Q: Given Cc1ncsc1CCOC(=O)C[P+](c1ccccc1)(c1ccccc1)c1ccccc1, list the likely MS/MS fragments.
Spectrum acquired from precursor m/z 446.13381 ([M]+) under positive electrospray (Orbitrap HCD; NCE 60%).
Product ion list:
strong (>30%): 126.03745 [C6H8NS+] 262.09116 303.09433 [C20H16OP+] 321.10467 [C20H18O2P+]
medium (5-30%): 65.03868 68.04958 79.05436 [C6H7+] 85.01075 98.00612 [C4H4NS+] 99.02647 108.01252 183.03650 [C12H8P+] 184.04430 185.05217 [C12H10P+] 201.04684 219.05754 261.08350 [C18H14P+] 275.09918 [C19H16P+] 277.11487 [C19H18P+] 279.09457
